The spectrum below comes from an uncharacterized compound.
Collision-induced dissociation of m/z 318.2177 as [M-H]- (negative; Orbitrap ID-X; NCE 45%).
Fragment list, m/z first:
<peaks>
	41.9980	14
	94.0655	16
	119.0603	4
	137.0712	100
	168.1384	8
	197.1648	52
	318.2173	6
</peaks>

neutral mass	319.2260
precursor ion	C18H28N3O2-
fragments	197.1648 C11H21N2O-; 168.1384 C10H18NO-; 137.0712 C7H9N2O-; 119.0603 C7H7N2-; 94.0655 C6H8N-; 41.9980 CNO-
diagnostic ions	41.9980 = cyanate
formula	C18H29N3O2
rdbe	6
groups	amide, piperidine
smiles	CCCCNC(=O)CC1CCN(C(=O)c2[nH]c(C)cc2C)CC1
